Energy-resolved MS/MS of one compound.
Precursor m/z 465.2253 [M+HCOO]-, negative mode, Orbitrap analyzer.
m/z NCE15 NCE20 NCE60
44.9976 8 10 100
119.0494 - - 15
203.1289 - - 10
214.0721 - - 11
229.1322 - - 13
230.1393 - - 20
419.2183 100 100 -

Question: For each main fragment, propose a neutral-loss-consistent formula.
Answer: 419.2183 C23H27N6O2-
Question: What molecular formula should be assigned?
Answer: C23H28N6O2
Question: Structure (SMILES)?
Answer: COc1ccc(CCC(=O)Nc2cnn(-c3ncncc3N3CCC(C)CC3)c2)cc1
Question: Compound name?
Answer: 3-(4-METHOXYPHENYL)-N-{1-[5-(4-METHYLPIPERIDIN-1-YL)PYRIMIDIN-4-YL]-1H-PYRAZOL-4-YL}PROPANAMIDE
